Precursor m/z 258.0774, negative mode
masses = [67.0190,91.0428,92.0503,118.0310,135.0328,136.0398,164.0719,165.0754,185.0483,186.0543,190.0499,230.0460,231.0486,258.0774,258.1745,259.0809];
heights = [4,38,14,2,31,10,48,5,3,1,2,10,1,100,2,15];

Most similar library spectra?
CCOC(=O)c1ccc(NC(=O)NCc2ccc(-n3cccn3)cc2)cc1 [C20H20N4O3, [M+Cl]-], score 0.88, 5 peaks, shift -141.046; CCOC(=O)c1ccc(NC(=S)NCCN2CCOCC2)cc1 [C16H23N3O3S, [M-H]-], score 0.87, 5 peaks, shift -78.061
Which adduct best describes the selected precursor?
[M-H]-
What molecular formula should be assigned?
C14H13NO4
Exercise: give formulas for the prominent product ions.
164.0719 C9H10NO2-, 135.0328 C7H5NO2-, 91.0428 C6H5N-
Substructures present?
ester, amide, benzene ring, furan
Give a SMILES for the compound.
CCOC(=O)c1ccc(NC(=O)c2ccoc2)cc1
Name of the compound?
ethyl 4-(furan-3-amido)benzoate
Instrument:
Bruker timsTOF Pro 2
CE:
20/40/60 eV combined
CCS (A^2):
161.5
